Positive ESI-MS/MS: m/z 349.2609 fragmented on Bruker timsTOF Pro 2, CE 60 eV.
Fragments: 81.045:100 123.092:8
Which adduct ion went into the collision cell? [M+H]+. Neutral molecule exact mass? 348.2525. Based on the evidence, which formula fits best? C19H32N4O2. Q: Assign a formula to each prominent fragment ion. 123.092 C7H11N2+, 81.045 C4H5N2+. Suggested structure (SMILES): CC(C)n1cc(CN2CCCN(C(=O)CCC3CCCO3)CC2)cn1. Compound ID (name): 3-(oxolan-2-yl)-1-(4-{[1-(propan-2-yl)-1H-pyrazol-4-yl]methyl}-1,4-diazepan-1-yl)propan-1-one.
